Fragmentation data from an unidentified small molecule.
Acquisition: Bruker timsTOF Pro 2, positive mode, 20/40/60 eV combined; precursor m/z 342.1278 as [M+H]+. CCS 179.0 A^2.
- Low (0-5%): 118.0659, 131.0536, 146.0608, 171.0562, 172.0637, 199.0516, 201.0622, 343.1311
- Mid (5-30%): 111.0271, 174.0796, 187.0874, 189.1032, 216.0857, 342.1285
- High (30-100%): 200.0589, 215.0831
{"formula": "C18H19N3O2S", "smiles": "COc1ccccc1-c1nn(C)cc1C(=O)NCCc1cccs1"}
